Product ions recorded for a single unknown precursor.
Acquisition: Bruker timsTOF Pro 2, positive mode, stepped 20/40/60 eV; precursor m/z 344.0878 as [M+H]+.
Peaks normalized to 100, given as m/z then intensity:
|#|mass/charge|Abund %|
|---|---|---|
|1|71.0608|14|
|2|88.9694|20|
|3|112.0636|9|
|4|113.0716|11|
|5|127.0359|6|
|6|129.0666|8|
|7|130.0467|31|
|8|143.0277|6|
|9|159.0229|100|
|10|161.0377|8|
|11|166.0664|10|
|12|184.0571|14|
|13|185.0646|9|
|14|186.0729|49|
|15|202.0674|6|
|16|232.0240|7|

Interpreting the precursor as [M+H]+ gives M = 344.0878 - 1.0073, i.e. 343.0805 Da.
Even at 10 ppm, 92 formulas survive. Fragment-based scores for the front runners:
C14H15F2N3O3S +0.9 ppm, 100%
C11H22ClN3O3S2 +4.1 ppm, 100%
C17H14FN3O2S +4.2 ppm, 100%
Candidates C14H15F2N3O3S and C11H22ClN3O3S2 share identical fragment coverage; final call C14H15F2N3O3S (+0.9 ppm, RDBE 8).
Explaining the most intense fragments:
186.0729 C9H10F2NO+, loss of C5H6N2O2S
184.0571 C9H8F2NO+, loss of C5H8N2O2S
130.0467 C6H6F2N+, loss of C8H10N2O3S
113.0716 C5H9N2O+, loss of C9H7F2NO2S
71.0608 C3H7N2+, loss of C11H9F2NO3S
Structural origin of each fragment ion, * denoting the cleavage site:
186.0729 *C(C)C(=O)Nc1c(F)cccc1F
184.0571 *C(C)C(=O)Nc1c(F)cccc1F
130.0467 *Nc1c(F)cccc1F
113.0716 *Cc1nc(CC)no1
Note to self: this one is CCc1noc(CS(=O)C(C)C(=O)Nc2c(F)cccc2F)n1, C14H15F2N3O3S.
